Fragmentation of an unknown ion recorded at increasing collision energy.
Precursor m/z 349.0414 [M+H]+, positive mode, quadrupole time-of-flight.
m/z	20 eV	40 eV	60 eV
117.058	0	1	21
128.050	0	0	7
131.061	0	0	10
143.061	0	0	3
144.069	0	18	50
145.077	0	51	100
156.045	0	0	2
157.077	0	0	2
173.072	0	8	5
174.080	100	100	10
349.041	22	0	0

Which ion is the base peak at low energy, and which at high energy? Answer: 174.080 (C10H10N2O+) and 145.077 (C9H9N2+), respectively.
fragments	174.080 C10H10N2O+, 145.077 C9H9N2+, 144.069 C9H8N2+, 117.058 C8H7N+
formula	C16H13ClN2O3S
smiles	COc1ccc(NS(=O)(=O)c2ccc(Cl)cc2)c2ncccc12
name	4-chloro-N-(5-methoxyquinolin-8-yl)benzene-1-sulfonamide
